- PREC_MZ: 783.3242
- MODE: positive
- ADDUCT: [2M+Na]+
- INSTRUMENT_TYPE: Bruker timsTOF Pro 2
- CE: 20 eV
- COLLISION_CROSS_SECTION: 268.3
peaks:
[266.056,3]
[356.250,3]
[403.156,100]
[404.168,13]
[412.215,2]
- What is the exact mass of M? 380.1671
- Give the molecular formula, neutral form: C21H24N4OS
- Molecular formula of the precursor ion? C42H48N8NaO2S2+
- Canonical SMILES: Cc1sc2ncnc(N3CCC(C(=O)N(C)c4ccccc4)CC3)c2c1C
- Compound: 1-{5,6-dimethylthieno[2,3-d]pyrimidin-4-yl}-N-methyl-N-phenylpiperidine-4-carboxamide
